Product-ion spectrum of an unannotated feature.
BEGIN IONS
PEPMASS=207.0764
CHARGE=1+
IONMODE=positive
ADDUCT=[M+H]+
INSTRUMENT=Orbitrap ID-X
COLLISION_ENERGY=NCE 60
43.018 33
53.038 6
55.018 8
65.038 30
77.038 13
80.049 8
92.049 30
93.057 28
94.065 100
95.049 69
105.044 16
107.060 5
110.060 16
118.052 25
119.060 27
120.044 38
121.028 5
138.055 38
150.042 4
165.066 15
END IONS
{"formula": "C10H10N2O3", "smiles": "O=C1CCNc2ccc(C(=O)O)cc2N1"}
